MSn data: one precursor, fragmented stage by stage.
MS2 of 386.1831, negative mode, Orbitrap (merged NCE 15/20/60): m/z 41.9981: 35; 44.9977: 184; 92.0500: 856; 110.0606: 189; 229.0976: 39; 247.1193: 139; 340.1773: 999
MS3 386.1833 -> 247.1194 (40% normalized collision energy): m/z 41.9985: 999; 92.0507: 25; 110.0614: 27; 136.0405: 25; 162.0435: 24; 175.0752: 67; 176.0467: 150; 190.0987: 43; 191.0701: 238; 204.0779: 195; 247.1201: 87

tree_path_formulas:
C19H24N5O4- -(C7H9NO2)-> C12H15N4O2-
{"adduct": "[M+HCOO]-", "formula": "C18H23N5O2", "smiles": "CN(C(=O)C1CCCN(C(=O)Nc2ccccc2)C1)c1cnn(C)c1"}
